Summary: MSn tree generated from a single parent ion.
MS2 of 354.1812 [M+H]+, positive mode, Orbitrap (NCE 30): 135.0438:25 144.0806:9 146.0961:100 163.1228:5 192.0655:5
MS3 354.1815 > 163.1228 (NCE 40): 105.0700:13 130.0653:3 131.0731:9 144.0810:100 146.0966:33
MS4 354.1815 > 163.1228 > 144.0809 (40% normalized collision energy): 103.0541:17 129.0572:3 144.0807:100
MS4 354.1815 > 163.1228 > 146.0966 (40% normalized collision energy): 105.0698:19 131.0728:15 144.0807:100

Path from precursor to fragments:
C20H24N3O3+ -(C10H9NO3)-> C10H15N2+ -(H5N)-> C10H10N+
C20H24N3O3+ -(C10H9NO3)-> C10H15N2+ -(H3N)-> C10H12N+
Best-fit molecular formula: C20H23N3O3
Inferred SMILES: COc1ccccc1C(=O)NCC(=O)NC1CN(C)Cc2ccccc21
